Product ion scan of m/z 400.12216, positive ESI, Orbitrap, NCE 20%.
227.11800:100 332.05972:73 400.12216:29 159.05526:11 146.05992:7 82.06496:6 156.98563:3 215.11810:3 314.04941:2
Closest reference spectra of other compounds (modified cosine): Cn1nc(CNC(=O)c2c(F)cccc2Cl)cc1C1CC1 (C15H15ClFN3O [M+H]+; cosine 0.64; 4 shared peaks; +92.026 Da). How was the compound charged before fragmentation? [M+H]+. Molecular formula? C21H19ClFN3O2. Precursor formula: C21H20ClFN3O2+. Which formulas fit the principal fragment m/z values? 332.05972 C16H12ClFN3O2+; 227.11800 C14H15N2O+; 159.05526 C9H7N2O+. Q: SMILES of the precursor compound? O=C(NCc1nn(C2CCCC2)c(=O)c2ccccc12)c1c(F)cccc1Cl.
